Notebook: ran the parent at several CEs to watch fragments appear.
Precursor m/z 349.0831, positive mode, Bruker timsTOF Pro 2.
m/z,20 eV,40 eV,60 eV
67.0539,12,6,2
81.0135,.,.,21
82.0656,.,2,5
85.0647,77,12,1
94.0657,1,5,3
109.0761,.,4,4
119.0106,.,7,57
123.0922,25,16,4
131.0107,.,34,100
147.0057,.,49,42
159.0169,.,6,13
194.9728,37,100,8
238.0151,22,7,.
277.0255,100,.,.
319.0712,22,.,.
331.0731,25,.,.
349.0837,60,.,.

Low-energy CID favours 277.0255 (C10H8F3N2O2S+), whereas high-energy CID favours 131.0107 (C6H2F3+).
- Which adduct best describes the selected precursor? [M+H]+
- Formula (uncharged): C14H15F3N2O3S
- 2D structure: N#CCCN(CC1CCOC1)S(=O)(=O)c1cc(F)c(F)cc1F
- Compound: N-(2-cyanoethyl)-2,4,5-trifluoro-N-[(oxolan-3-yl)methyl]benzene-1-sulfonamide
